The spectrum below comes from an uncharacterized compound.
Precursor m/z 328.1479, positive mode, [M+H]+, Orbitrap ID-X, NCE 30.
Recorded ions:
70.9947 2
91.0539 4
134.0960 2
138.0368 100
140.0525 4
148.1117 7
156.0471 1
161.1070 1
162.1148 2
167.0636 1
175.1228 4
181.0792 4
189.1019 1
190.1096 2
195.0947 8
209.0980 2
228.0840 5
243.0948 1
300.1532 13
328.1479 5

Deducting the [M+H]+ adduct from the precursor gives 328.1479 - 1.0073 = 327.1406 Da.
Searched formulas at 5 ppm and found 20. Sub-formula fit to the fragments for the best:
C18H21N3OS +0.3 ppm, 100%
C8H19F2N9OS +1.5 ppm, 100%
C15H22FN3O2S -3.2 ppm, 96%
C13H21F4N3S +4.3 ppm, 83%
C11H18FN9S +5.0 ppm, 90%
Fragment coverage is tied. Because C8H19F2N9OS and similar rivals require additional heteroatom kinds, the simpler C18H21N3OS is chosen (+0.3 ppm; RDBE 10).
Product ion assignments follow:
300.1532 C17H22N3S+, loss of carbon monoxide (CO)
195.0947 C10H15N2S+, loss of C8H7NO
181.0792 C9H13N2S+, loss of C9H9NO
175.1228 C11H15N2+, loss of C7H7NOS
148.1117 C10H14N+, loss of C8H8N2OS
138.0368 C7H8NS+, loss of C11H14N2O
91.0539 C7H7+, loss of C11H15N3OS; benzyl/tropylium
Each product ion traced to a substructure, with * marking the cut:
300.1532 *CN(CCN(*)Cc1ccccc1)Cc1csc(C2CC2)n1
195.0947 *CCN(C*)Cc1csc(C2CC2)n1
138.0368 *Cc1csc(C2CC2)n1
91.0539 *Cc1ccccc1
Formula C18H21N3OS - structure O=C1CN(Cc2csc(C3CC3)n2)CCN1Cc1ccccc1.
